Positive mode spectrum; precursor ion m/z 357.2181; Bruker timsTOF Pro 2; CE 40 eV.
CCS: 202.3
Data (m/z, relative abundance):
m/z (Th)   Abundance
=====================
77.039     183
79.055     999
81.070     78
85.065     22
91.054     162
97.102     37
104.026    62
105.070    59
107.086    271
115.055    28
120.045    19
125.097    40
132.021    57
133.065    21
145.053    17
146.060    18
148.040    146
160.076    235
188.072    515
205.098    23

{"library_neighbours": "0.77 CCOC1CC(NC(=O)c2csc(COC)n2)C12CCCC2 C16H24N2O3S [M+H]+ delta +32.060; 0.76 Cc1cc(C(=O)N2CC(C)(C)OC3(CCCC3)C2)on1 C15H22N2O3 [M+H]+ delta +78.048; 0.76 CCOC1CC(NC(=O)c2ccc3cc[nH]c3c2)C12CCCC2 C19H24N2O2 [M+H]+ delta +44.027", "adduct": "[M+H]+", "neutral_mass": "356.2100", "formula": "C21H28N2O3", "fragments": "188.072 C11H10NO2+; 107.086 C8H11+; 79.055 C6H7+", "diagnostic_ions": "77.039 = phenyl", "groups": "amide; benzene ring", "smiles": "CCOC1CC(NC(=O)c2ccc(C(=O)NC3CC3)cc2)C12CCCC2"}
